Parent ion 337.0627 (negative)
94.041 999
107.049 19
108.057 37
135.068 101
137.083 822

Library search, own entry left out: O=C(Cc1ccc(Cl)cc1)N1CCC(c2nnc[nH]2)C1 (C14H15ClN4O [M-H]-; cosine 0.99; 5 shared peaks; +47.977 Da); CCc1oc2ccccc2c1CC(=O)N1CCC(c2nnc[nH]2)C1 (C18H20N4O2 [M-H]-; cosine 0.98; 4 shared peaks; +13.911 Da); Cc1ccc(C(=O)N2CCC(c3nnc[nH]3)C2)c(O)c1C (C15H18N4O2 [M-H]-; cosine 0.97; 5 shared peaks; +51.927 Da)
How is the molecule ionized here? [M-H]-
Give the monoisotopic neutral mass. 338.0701
Determine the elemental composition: C15H16Cl2N4O
Putative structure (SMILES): CC(C(=O)N1CCC(c2nnc[nH]2)C1)c1ccc(Cl)c(Cl)c1
Which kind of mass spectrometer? Bruker timsTOF Pro 2
Collision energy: 60 eV
CCS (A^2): 180.2
